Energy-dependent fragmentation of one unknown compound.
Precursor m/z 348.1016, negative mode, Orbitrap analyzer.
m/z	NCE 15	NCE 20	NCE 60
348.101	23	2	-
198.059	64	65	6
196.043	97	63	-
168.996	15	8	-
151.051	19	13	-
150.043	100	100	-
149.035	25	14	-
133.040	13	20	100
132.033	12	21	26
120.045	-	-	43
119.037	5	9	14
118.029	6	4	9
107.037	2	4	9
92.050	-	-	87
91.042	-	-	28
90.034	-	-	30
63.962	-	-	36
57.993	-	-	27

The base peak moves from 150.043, C7H6N2O2-, at the lowest energy to 133.040, C7H5N2O-, at the highest.
Q: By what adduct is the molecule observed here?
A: [M-H]-
Q: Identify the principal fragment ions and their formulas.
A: 198.059 C9H12NO2S-; 196.043 C9H10NO2S-; 168.996 C7H5O3S-; 151.051 C7H7N2O2-; 150.043 C7H6N2O2-; 149.035 C7H5N2O2-; 133.040 C7H5N2O-; 132.033 C7H4N2O-
Q: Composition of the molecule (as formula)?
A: C16H19N3O4S
Q: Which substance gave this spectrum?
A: Resminostat
Q: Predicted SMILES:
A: CN(C)Cc1ccc(S(=O)(=O)n2ccc(C=CC(=O)NO)c2)cc1
